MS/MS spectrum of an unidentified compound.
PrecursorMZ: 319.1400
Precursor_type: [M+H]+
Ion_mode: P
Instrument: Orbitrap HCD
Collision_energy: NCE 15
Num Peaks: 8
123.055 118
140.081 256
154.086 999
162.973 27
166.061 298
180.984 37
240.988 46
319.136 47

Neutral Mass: 318.1328
Formula: C15H18N4O4
Smiles: COc1cc(OC)ccc1NC(=O)NCCn1ncccc1=O
